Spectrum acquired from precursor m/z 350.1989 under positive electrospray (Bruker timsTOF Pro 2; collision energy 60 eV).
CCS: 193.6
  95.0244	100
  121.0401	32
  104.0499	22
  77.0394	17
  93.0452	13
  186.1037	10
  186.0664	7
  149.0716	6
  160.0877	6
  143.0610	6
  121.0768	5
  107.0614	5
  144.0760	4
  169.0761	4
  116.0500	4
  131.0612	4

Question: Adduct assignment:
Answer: [M+H]+
Question: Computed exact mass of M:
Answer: 349.1903
Question: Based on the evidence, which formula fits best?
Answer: C20H23N5O
Question: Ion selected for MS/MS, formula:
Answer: C20H24N5O+
Question: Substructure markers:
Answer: 77.0394 = phenyl
Question: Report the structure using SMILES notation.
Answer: CC(C)c1c(NC(=O)c2ccnn2C2CCC2)cnn1-c1ccccc1
